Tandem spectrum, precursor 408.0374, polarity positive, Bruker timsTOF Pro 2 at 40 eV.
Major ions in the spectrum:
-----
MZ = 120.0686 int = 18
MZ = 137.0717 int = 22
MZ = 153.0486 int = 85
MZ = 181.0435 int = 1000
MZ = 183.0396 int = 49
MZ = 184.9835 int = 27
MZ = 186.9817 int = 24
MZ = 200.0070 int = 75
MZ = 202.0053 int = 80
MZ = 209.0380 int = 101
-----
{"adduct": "[M+H]+", "neutral_mass": "407.0303", "precursor_ion": "C17H19BrN3O2S+", "fragments": "209.0380 C9H9N2O2S+; 181.0435 C8H9N2OS+; 153.0486 C7H9N2S+", "formula": "C17H18BrN3O2S", "rdbe": "10", "groups": "amide; lactam; benzene ring; thiazole; aryl bromide", "smiles": "Cc1ccc(N(C)C(=O)Cc2csc(N3CCCC3=O)n2)cc1Br"}
